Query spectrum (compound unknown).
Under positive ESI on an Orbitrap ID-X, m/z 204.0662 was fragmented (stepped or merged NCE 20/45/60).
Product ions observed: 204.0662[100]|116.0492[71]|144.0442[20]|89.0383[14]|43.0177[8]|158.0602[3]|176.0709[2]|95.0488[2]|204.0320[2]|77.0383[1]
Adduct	[M+H]+
Neutral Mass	203.0582
Formula	C11H9NO3
Rdbe	8
Smiles	Cc1oc(-c2ccccc2)nc1C(=O)O
